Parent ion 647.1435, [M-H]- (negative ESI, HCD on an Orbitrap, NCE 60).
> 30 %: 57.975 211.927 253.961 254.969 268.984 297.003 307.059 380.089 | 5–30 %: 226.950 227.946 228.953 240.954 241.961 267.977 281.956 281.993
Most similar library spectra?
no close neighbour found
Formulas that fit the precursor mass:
C29H34Cl2N6O3S2 (-0.5 ppm), C43H22ClFN4 (-1.4 ppm), C33H30F5O4PS (-2.3 ppm), C17H37Cl2F2N10O4PS2 (-2.4 ppm); 620 CHNOPSFCl formulas within 5 ppm
Formula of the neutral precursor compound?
C29H34Cl2N6O3S2
Note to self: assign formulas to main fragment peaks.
297.003 C11H10ClN4S2-, 241.961 C8H5ClN3S2-, 227.946 C7H3ClN3S2-
Identify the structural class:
Diazinanes / Piperazines
What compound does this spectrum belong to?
Avatrombopag
Tentative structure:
O=C(Nc1nc(-c2cc(Cl)cs2)c(N2CCN(C3CCCCC3)CC2)s1)c1cnc(N2CCC(C(=O)O)CC2)c(Cl)c1
